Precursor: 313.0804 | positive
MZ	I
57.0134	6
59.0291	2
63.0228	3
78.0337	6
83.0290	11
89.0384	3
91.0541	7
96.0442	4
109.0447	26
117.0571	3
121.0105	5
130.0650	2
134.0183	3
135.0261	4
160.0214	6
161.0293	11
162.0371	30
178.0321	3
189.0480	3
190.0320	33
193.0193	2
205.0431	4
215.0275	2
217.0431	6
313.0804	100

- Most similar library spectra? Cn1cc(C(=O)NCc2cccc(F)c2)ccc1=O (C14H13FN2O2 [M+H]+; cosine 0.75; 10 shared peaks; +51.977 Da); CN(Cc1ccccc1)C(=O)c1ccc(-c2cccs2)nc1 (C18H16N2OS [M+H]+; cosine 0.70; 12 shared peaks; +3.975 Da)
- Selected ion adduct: [M+H]+
- Chemical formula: C17H13FN2OS
- Assign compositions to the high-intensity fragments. 190.0320 C10H8NOS+, 162.0371 C9H8NS+, 109.0447 C7H6F+
- Annotated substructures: amide; benzene ring; pyridine; thiophene; aryl fluoride
- Identify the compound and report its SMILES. O=C(NCc1ccc(F)cc1)c1ccc(-c2ccsc2)nc1
- Name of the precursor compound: N-[(4-FLUOROPHENYL)METHYL]-6-(THIOPHEN-3-YL)PYRIDINE-3-CARBOXAMIDE
- MS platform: Orbitrap ID-X, MSn scans merged into one pseudo-MS2
- Which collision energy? NCE 20/40/60 merged
